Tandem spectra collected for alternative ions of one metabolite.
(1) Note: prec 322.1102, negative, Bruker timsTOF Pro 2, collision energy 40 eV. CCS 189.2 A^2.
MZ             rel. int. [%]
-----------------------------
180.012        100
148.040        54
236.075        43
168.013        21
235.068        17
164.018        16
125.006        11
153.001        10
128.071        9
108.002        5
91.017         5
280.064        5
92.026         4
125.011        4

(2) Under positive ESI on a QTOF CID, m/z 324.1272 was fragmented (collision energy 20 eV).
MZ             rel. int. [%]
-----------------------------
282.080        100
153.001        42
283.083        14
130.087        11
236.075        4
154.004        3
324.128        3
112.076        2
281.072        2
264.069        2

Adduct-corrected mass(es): 323.1175 from 322.1102 as [M-H]-, 323.1199 from 324.1272 as [M+H]+.
{"formula": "C16H21NO4S", "fragments": "from the [M-H]- precursor, 236.075 C12H14NO2S-, 235.068 C12H13NO2S-, 180.012 C8H6NO2S-, 168.013 C7H6NO2S-, 164.018 C8H6NOS-", "smiles": "CC(C)S(=O)c1ccc(C(=O)N2CCC(C)(C(=O)O)C2)cc1"}
